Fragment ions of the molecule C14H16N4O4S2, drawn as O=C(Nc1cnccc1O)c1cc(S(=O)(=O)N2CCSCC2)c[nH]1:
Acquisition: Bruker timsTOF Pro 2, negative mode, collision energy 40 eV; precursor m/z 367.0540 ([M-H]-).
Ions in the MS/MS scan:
183.0440 (100)
231.0270 (76)
109.0409 (65)
135.0206 (57)
349.0439 (48)
201.0544 (28)
247.0060 (27)
128.9891 (23)
199.0389 (11)
263.0632 (7)
367.0556 (6)
108.0325 (5)
119.0258 (4)
199.0999 (4)
289.0402 (4)
158.0718 (3)
